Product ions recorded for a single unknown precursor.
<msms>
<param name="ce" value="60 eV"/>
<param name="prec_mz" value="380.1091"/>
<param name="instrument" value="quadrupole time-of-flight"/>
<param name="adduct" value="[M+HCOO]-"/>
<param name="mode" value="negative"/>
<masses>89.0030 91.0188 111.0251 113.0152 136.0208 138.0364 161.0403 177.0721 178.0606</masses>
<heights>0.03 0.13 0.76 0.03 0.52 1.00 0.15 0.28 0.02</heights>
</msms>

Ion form [M+HCOO]-; neutral M computed as 380.1091 - 44.9982 = 335.1109.
Accurate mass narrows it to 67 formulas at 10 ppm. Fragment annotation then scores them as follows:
C9H18FN9S2 -0.5 ppm, 100%
C14H12F3N7 +0.8 ppm, 100%
C16H18FN3O2S +1.6 ppm, 100%
C11H13F4N7O -2.6 ppm, 100%
C11H13N9O4 +5.5 ppm, 100%
In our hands C16H18FN3O2S and C14H12F3N7 covered the product ions equally; we went with C16H18FN3O2S (+1.6 ppm, RDBE 9).
Fragment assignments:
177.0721 C11H10FO-, loss of C6H9N3O3S
138.0364 C7H5FNO-, loss of C10H14N2O3S
136.0208 C7H3FNO-, loss of C10H16N2O3S
111.0251 C6H4FO-, loss of C11H15N3O3S
91.0188 C6H3O-, loss of C11H16FN3O3S
Likely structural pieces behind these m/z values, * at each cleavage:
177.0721 *C1CC(C)(C)Oc2cc(F)ccc21
111.0251 *Oc1cc(F)ccc1*
The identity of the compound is CC1(C)CC(NC(=O)NCc2cscn2)c2ccc(F)cc2O1, formula C16H18FN3O2S.
